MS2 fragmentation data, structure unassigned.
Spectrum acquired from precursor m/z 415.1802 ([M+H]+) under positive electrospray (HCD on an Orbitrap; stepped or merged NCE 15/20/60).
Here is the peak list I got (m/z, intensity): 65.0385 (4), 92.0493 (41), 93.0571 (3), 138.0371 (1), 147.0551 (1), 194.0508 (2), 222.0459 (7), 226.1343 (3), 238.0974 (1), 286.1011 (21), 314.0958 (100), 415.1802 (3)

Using [M+H]+, the arithmetic 415.1802 - 1.0073 gives 414.1729 Da for M.
A 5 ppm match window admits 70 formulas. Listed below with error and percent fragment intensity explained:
C12H28FN8O3PS +0.6 ppm, 99%
C21H26N4O3S +0.9 ppm, 100%
C11H24F2N10O3S +1.8 ppm, 99%
Same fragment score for C21H26N4O3S and C11H24F2N10O3S; reported formula C21H26N4O3S (error +0.9 ppm, RDBE 11).
Working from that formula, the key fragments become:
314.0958 C16H16N3O2S+, loss of C5H11NO
286.1011 C15H16N3OS+, loss of C6H11NO2
222.0459 C10H10N2O2S+, loss of C11H17N2O
92.0493 C6H6N+, loss of C15H21N3O3S
65.0385 C5H5+, loss of C16H22N4O3S
Everything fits O=C(CSc1nc(=O)n(Cc2ccncc2)c2c1CCCC2)NCC1CCCO1, a C21H26N4O3S molecule.
